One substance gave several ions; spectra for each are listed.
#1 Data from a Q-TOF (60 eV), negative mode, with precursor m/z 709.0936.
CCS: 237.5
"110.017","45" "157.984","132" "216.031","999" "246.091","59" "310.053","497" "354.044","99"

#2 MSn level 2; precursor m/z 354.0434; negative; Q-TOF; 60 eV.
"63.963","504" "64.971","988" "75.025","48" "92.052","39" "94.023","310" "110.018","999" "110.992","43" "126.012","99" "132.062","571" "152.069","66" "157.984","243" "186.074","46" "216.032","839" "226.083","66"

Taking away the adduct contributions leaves 355.0504 from 709.0936 as [2M-H]-, 355.0507 from 354.0434 as [M-H]-.
Candidate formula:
C13H13F4NO4S
Which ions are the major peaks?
from the [M-H]- precursor, 216.032 C6H9F3NO2S-; 132.062 C6H8F2N-; 110.018 C6H3FO-; 64.971 HO2S-; 63.963 O2S-
Which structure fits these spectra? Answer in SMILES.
O=C(O)c1ccc(F)c(S(=O)(=O)N2CCCC(C(F)(F)F)C2)c1
Record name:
4-fluoro-3-{[3-(trifluoromethyl)piperidin-1-yl]sulfonyl}benzoic acid
